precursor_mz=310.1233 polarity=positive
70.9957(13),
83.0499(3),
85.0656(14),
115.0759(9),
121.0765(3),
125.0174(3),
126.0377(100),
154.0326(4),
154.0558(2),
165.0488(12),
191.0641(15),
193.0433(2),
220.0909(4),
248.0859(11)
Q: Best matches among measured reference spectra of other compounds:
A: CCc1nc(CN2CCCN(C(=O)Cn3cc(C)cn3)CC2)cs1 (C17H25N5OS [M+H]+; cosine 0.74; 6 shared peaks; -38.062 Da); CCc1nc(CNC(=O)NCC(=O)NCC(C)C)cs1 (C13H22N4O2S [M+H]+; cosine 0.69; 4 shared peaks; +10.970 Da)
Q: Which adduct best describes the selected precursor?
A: [M+H]+
Q: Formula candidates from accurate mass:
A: C11H18ClF2N5O (-2.5 ppm), C14H19N3O3S (+4.2 ppm), C13H22Cl2FN3 (-4.7 ppm), C17H15F4N (+6.3 ppm), C15H20NO4P (+9.8 ppm); 40 CHNOPSFCl formulas within 10 ppm
Q: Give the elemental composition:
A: C14H19N3O3S
Q: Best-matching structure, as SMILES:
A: s1cc(Cc2nc(C3(OC)CCOCC3)no2)nc1CC
Q: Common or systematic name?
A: 5-[(2-ethyl-1,3-thiazol-4-yl)methyl]-3-(4-methoxyoxan-4-yl)-1,2,4-oxadiazole
Q: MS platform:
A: Bruker timsTOF Pro 2
Q: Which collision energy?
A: 40 eV
Q: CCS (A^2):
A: 173.2
